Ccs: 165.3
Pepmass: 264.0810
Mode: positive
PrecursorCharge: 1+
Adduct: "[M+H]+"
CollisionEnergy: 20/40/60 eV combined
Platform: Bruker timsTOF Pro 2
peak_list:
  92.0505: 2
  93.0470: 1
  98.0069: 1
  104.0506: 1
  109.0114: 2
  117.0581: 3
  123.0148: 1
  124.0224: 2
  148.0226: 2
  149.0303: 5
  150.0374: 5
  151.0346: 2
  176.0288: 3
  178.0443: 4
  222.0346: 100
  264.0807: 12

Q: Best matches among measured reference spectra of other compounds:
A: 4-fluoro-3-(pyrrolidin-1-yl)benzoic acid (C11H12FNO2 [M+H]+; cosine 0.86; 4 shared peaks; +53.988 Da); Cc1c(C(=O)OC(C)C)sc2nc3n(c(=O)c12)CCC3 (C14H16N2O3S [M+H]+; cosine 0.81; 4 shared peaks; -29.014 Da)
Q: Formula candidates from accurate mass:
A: C9H14FN3O3S (-1.0 ppm), C12H10F5N (+1.5 ppm), C12H13N3O2S (+3.3 ppm), C9H17N3O2S2 (-9.5 ppm); 31 CHNOPSFCl formulas within 10 ppm
Q: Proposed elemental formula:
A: C12H13N3O2S
Q: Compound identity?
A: 2-{2-[1-(propan-2-yl)-1H-pyrazol-5-yl]ethenyl}-1,3-thiazole-5-carboxylic acid
Q: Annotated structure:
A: CC(C)n1nccc1C=Cc1ncc(C(=O)O)s1
